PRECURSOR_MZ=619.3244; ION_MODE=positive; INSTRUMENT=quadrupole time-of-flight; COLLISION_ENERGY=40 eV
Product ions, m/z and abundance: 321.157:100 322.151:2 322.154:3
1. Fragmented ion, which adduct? [2M+Na]+
2. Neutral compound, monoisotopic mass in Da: 298.1681
3. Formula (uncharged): C18H22N2O2
4. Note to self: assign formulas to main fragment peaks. 321.157 C18H22N2NaO2+
